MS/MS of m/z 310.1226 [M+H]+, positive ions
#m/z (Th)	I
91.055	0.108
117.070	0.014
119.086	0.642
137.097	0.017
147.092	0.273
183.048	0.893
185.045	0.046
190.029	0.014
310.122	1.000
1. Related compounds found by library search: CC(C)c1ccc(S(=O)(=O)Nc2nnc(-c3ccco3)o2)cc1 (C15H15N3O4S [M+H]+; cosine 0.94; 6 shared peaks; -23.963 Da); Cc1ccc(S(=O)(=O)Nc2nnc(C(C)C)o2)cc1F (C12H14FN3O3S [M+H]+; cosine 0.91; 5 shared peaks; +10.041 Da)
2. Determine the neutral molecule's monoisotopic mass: 309.1147
3. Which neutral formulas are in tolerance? C14H16F5NO (+0.4 ppm), C14H19N3O3S (+2.0 ppm), C9H19F4N3O2S (+6.2 ppm), C8H19ClF3N5O2 (-8.5 ppm), C11H21Cl2N5O (+9.7 ppm); 38 CHNOPSFCl formulas within 10 ppm
4. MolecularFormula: C14H19N3O3S
5. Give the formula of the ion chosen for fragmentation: C14H20N3O3S+
6. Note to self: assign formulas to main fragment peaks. 183.048 C9H11O2S+, 119.086 C9H11+, 91.055 C7H7+
7. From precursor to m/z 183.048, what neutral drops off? C5H9N3O
8. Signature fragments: 91.055 = benzyl/tropylium
9. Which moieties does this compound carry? sulfonamide, benzene ring
10. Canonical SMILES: CCCc1ccc(S(=O)(=O)Nc2nnc(CCC)o2)cc1
11. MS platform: Bruker timsTOF Pro 2
12. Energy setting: 20 eV
13. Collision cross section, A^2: 176.2
